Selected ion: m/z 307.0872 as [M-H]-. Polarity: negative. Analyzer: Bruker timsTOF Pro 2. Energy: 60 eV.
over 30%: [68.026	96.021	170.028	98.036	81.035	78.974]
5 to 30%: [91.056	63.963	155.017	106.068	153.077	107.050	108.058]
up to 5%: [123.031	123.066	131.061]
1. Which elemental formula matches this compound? C13H16N4O3S
2. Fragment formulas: 170.028 C7H8NO2S-; 96.021 C3H2N3O-; 68.026 C2H2N3-
3. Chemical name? 2-methyl-N-[(2R,3S)-2-(1H-1,2,4-triazol-5-yl)oxolan-3-yl]benzene-1-sulfonamide
4. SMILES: N(C1CCOC1c1ncn[nH]1)S(=O)(=O)c1ccccc1C
